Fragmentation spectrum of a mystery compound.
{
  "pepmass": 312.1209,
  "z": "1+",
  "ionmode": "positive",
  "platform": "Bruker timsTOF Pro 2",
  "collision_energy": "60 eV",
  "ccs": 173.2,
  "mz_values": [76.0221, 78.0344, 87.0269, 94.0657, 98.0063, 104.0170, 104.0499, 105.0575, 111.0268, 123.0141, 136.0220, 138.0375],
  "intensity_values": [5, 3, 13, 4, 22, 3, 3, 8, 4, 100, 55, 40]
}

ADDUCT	[M+H]+
FORMULA	C14H21N3OS2
SMILES	CC1SCCN(C(=O)NC(c2nccs2)C2CC2)C1C
